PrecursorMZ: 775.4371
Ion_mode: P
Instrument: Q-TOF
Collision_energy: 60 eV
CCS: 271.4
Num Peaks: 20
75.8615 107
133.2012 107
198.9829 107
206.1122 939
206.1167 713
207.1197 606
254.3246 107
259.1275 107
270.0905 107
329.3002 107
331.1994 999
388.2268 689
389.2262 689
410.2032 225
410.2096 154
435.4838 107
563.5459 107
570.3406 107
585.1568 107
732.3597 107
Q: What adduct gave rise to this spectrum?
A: [2M+H]+
Q: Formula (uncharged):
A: C21H29N3O4
Q: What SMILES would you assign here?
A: C(=O)(CN1CCc2cc(OC)c(OC)cc2C1)N1CC(NC(=O)C2CCC2)C1
